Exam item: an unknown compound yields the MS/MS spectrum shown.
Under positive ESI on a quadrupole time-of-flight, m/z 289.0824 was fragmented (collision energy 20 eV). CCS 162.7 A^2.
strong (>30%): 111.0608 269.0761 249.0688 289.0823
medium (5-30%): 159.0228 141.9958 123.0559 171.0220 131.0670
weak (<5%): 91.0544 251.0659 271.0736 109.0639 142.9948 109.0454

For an [M+H-H2O]+ ion, the uncharged species has mass 289.0824 + 17.0033 = 306.0857 Da.
Considering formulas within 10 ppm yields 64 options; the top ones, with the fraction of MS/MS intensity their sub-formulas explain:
C20H12F2O +0.2 ppm, 57%
C10H10F4N6O +1.5 ppm, 67%
C12H16F2N2O3S +2.3 ppm, 80%
C10H18F3O5P +4.2 ppm, 75%
C7H17ClF2N6OS +5.1 ppm, 59%
Scoring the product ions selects C12H16F2N2O3S (mass error +2.3 ppm, RDBE 5).
So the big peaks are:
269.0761 C12H14FN2O2S+, loss of hydrogen fluoride (FH)
249.0688 C12H13N2O2S+, loss of F2H2
171.0220 C6H7N2O2S+, loss of C6H8F2
159.0228 C5H7N2O2S+, loss of C7H8F2
141.9958 C5H4NO2S+, loss of C7H11F2N
131.0670 C7H9F2+, loss of C5H6N2O2S
111.0608 C7H8F+, loss of C5H7FN2O2S
Each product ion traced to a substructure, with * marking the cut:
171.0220 *CNC(=O)c1cc(OC)ns1
159.0228 *NC(=O)c1cc(OC)ns1
141.9958 *C(=O)c1cc(OC)ns1
131.0670 *CC1(*)CCC(F)(F)CC1
So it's COc1cc(C(=O)NCC2(O)CCC(F)(F)CC2)sn1, which fits C12H16F2N2O3S.
